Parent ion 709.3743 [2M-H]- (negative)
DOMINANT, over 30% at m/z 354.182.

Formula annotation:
C20H25N3O3
Which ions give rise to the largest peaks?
354.182 C20H24N3O3-
Instrument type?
Bruker timsTOF Pro 2
Energy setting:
20 eV
Collision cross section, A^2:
262.8
